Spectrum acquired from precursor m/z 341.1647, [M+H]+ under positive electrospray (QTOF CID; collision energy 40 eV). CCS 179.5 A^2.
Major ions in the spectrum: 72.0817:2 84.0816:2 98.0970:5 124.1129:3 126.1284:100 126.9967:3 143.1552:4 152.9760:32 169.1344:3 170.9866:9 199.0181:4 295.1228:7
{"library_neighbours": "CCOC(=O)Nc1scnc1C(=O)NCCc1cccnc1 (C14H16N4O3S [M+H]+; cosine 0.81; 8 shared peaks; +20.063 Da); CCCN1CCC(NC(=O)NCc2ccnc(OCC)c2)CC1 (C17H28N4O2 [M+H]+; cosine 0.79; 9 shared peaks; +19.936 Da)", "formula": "C15H24N4O3S", "fragments": "295.1228 C13H19N4O2S+, 170.9866 C5H3N2O3S+, 169.1344 C9H17N2O+, 152.9760 C5HN2O2S+, 143.1552 C8H19N2+, 126.9967 C4H3N2OS+, 126.1284 C8H16N+, 98.0970 C6H12N+", "neutral_losses": "C2H6O (ethanol) to 295.1228", "smiles": "CCOC(=O)Nc1scnc1C(=O)NCC1CCN(CC)CC1"}
